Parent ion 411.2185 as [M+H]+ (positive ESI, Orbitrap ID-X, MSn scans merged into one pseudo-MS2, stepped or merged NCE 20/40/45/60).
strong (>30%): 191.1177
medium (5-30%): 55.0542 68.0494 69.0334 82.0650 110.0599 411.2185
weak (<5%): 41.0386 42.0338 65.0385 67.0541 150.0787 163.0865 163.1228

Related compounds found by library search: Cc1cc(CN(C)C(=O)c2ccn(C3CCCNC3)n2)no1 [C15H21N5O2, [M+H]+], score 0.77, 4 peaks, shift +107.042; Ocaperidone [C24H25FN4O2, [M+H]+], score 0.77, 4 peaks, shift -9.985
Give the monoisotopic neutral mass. 410.2118
Suggest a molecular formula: C23H27FN4O2
What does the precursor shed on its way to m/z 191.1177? C12H13FN2O
Functional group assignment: tertiary amine, benzene ring, piperidine, pyrimidine, aryl fluoride
Best-matching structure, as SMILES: c1(C)nc2n(c(=O)c1CCN1CCC(c3noc4cc(F)ccc34)CC1)CCCC2
Which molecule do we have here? risperidone
